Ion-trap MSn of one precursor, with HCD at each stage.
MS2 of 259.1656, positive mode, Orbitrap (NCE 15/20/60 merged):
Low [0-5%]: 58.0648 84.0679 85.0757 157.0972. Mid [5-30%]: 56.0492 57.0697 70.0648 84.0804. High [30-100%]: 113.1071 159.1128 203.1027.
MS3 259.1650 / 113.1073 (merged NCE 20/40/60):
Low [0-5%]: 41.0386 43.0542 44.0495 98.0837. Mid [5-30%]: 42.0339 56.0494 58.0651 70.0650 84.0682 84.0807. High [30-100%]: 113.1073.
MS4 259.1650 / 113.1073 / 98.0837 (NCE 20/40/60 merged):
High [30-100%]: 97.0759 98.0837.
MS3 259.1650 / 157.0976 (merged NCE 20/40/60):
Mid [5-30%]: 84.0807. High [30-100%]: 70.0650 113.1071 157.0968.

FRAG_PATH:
C12H23N2O4+, minus C6H10O4 gives C6H13N2+, minus CH3 gives C5H10N2+
C12H23N2O4+, minus C5H10O2 gives C7H13N2O2+
ADDUCT	[M+H]+
FORMULA	C12H22N2O4
SMILES	N1(C(=O)OC(C)(C)C)CCN(C(C)C(=O)O)CC1
